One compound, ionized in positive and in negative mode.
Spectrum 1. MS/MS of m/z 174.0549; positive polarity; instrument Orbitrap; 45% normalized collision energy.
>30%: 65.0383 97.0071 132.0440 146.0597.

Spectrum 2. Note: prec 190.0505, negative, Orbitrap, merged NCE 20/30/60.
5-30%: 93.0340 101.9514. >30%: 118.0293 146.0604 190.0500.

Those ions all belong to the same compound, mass 191.0582 from 174.0549 as [M+H-H2O]+, 191.0578 from 190.0505 as [M-H]-.
Formula	C10H9NO3
Fragments	from the [M-H]- precursor, 146.0604 C9H8NO-; 118.0293 C7H4NO-
Smiles	c1cccc2oc(CCC(=O)O)nc12
